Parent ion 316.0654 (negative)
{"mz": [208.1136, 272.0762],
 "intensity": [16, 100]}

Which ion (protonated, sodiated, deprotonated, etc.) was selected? [M-H]-. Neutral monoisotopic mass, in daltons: 317.0722. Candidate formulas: C15H13FN3O2P (-0.8 ppm), C10H21Cl2N3O2S (-1.5 ppm), C16H15NO4S (+1.6 ppm), C9H10ClF2N9 (+3.5 ppm), C9H15F3N3O4P (-8.0 ppm); 57 CHNOPSFCl formulas within 10 ppm. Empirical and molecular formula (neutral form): C16H15NO4S. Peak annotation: 272.0762 C15H14NO2S-. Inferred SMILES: C=Cc1ccc(S(=O)(=O)Nc2cccc(CC(=O)O)c2)cc1. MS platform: Bruker timsTOF Pro 2. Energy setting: 20 eV. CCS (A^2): 172.7.
